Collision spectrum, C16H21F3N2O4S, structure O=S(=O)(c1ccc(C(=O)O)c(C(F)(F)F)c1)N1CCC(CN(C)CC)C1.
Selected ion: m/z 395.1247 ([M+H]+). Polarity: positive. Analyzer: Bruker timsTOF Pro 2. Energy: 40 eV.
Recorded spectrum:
72.082 456 C4H10N+
82.066 189 C5H8N+
83.074 218 C5H9N+
84.082 117 C5H10N+
141.015 69
169.010 336
189.017 347
217.023 507
252.978 731 C8H4F3O4S+
282.005 332 C9H7F3NO4S+
336.052 707 C13H13F3NO4S+
395.125 999 C16H22F3N2O4S+
